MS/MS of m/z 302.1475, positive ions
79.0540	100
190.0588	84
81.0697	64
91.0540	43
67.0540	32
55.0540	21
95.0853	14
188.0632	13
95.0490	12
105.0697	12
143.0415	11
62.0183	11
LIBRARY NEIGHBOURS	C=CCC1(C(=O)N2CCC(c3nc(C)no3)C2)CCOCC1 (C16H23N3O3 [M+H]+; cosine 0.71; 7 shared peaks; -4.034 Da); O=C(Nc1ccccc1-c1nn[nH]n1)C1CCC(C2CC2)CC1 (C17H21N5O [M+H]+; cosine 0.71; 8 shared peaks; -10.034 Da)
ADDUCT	[M+H]+
CANDIDATE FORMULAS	C14H18F3N3O (+0.1 ppm), C16H22ClF2N (-2.2 ppm), C12H23N5S2 (+2.4 ppm); 14 CHNOPSFCl formulas within 5 ppm
FORMULA	C14H18F3N3O
RDBE	6
SMILES	Cc1cc(C(F)(F)F)nc(N2CCCC23CCOCC3)n1
INSTRUMENT	Orbitrap ID-X
COLLISION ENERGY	NCE 60
